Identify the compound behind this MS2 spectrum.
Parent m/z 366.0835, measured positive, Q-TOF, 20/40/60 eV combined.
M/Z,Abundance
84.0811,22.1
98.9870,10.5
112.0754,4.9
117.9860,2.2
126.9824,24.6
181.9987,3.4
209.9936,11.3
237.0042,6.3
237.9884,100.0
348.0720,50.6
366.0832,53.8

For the [M+H]+ case the neutral comes to 366.0835 - 1.0073 = 365.0762 Da.
Entry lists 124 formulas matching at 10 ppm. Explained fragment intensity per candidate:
C15H13F2N5O2S +1.2 ppm, 100%
C10H17ClN7O4P -1.6 ppm, 100%
C14H15ClF3N3O3 +2.2 ppm, 100%
C13H15F3N3O4P +2.7 ppm, 100%
C11H12N9O4P +3.4 ppm, 100%
Tie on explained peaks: C14H15ClF3N3O3 vs C11H12N9O4P. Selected C14H15ClF3N3O3 at +2.2 ppm, RDBE 7.
Candidate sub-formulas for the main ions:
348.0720 C14H14ClF3N3O2+, loss of water (H2O)
237.9884 C8H4ClF3NO2+, loss of C6H12N2O
237.0042 C8H5ClF3N2O+, loss of C6H11NO2
209.9936 C7H4ClF3NO+, loss of C7H12N2O2
181.9987 C6H4ClF3N+, loss of C8H12N2O3
112.0754 C6H10NO+, loss of C8H6ClF3N2O2
84.0811 C5H10N+, loss of C9H6ClF3N2O3
Cleavage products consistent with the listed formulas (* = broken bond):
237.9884 *C(=O)c1cnc(OCC(F)(F)F)c(Cl)c1
209.9936 *c1cnc(OCC(F)(F)F)c(Cl)c1
112.0754 *C1CCCCNC1=O
Best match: O=C(NC1CCCCNC1=O)c1cnc(OCC(F)(F)F)c(Cl)c1 [C14H15ClF3N3O3]
Caveat: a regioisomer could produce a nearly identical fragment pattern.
